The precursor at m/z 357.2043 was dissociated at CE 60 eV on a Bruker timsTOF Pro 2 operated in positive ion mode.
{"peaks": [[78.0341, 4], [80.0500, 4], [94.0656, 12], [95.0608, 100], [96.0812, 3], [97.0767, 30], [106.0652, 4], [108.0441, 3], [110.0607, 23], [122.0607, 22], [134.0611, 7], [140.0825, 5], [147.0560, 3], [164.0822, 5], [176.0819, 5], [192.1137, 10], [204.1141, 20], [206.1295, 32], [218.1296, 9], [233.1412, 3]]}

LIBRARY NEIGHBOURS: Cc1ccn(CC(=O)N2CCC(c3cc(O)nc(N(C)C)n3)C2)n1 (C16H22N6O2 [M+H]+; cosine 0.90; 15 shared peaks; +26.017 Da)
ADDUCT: [M+H]+
NEUTRAL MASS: 356.1961
FORMULA: C18H24N6O2
SMILES: Cc1ccnn1CC(=O)N1CCC(c2cc(O)nc(N3CCCC3)n2)C1
NAME: 1-{3-[6-hydroxy-2-(pyrrolidin-1-yl)pyrimidin-4-yl]pyrrolidin-1-yl}-2-(5-methyl-1H-pyrazol-1-yl)ethan-1-one
